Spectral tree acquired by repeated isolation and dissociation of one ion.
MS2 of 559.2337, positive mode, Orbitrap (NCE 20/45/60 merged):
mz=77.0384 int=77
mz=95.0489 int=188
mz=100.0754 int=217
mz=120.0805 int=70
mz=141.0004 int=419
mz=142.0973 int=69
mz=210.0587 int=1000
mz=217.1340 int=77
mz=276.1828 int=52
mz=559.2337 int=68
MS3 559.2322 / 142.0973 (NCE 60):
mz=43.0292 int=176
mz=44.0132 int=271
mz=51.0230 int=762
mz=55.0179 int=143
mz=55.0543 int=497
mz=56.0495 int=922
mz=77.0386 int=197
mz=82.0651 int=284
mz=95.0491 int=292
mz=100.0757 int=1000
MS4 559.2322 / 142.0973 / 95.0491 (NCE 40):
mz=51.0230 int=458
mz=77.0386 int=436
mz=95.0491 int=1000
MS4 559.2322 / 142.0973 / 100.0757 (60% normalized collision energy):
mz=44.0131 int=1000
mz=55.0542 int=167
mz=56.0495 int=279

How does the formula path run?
C26H35N6O6S+, minus C20H23N3O5S gives C6H12N3O+, minus H5N3 gives C6H7O+
C26H35N6O6S+, minus C20H23N3O5S gives C6H12N3O+, minus CH2N2 gives C5H10NO+
Adduct: [M+H]+
Formula: C26H34N6O6S
Smiles: c1ccccc1S(=O)(=O)N1CCCC1C(=O)NC(Cc1ccc(NC(=O)CCCCN=C(N)N)cc1)C(=O)O
